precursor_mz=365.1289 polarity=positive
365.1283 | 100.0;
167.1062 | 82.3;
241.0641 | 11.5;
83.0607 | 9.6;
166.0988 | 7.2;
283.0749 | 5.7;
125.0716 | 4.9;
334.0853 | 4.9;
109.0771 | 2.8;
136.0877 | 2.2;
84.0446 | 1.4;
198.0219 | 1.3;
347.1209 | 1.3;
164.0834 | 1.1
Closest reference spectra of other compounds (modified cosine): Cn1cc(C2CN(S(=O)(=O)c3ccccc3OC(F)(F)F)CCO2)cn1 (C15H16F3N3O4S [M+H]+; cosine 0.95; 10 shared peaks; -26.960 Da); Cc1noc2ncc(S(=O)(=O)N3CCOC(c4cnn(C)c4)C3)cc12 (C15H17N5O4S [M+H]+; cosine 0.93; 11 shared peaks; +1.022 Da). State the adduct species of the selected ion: [M+H]+. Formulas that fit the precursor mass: C9H26ClN6O3PS (+0.8 ppm), C16H20N4O4S (+3.0 ppm), C9H23ClFN6O4P (+6.9 ppm), C13H28Cl2FN2O2P (-9.1 ppm), C14H25ClF3O3P (+9.4 ppm); 114 CHNOPSFCl formulas within 10 ppm. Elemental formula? C16H20N4O4S. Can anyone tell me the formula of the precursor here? C16H21N4O4S+. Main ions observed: 241.0641 C10H13N2O3S+; 166.0988 C8H12N3O+; 83.0607 C4H7N2+. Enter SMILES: CNC(=O)c1ccc(S(=O)(=O)N2CCOC(c3cnn(C)c3)C2)cc1. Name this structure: N-methyl-4-{[2-(1-methyl-1H-pyrazol-4-yl)morpholin-4-yl]sulfonyl}benzamide. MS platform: Bruker timsTOF Pro 2. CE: 20 eV. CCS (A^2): 175.5.
